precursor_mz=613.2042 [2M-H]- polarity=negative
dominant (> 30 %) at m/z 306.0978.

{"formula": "C15H17NO6", "fragments": "306.0978 C15H16NO6-", "instrument": "Bruker timsTOF Pro 2", "collision_energy": "20 eV", "ccs": "233.4"}
